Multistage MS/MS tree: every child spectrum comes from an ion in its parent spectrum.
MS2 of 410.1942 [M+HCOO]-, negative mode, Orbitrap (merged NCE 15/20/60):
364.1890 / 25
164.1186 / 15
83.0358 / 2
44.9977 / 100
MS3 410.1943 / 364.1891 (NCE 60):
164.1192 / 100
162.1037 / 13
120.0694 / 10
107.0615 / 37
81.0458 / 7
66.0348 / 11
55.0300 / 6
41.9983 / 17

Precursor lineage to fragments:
C20H24N7O3-, minus CH2O2 gives C19H22N7O-
{"formula": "C19H23N7O", "smiles": "C1CC(c2cn[nH]c2C)CCN1C(=O)Nc1cccc(-c2ncn(C)n2)c1"}
